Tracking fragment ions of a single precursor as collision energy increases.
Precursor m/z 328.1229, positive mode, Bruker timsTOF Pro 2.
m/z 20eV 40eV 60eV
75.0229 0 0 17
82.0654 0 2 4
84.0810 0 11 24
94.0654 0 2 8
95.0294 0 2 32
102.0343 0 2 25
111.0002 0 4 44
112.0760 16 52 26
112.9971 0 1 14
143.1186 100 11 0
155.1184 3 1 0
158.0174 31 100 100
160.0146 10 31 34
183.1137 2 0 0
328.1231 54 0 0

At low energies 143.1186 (C7H15N2O+) dominates the spectrum; 158.0174 (C7H6ClFN+) does so at high energies.
1. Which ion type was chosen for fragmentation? [M+H]+
2. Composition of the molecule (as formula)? C15H19ClFN3O2
3. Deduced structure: CNC(=O)C1CCN(C(=O)CNc2c(F)cccc2Cl)CC1
